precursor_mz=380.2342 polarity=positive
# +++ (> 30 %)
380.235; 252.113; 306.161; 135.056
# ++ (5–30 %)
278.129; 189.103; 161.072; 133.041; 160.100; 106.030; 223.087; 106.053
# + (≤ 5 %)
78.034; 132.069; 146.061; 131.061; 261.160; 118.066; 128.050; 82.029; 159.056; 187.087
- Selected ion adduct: [M+H]+
- exact_mass_neutral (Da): 379.2260
- Candidate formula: C23H29N3O2
- Major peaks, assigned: 306.161 C19H20N3O+, 278.129 C17H16N3O+, 252.113 C15H14N3O+, 189.103 C11H13N2O+, 135.056 C7H7N2O+
- Deduced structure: C(OC1CCN(c2ccc(C(=O)N3CCc4ccccc43)cn2)CC1)C(C)C
- Which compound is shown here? 1-{6-[4-(2-methylpropoxy)piperidin-1-yl]pyridine-3-carbonyl}-2,3-dihydro-1H-indole
- MS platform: Bruker timsTOF Pro 2
- Collision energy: stepped 20/40/60 eV
- Collision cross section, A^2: 205.6
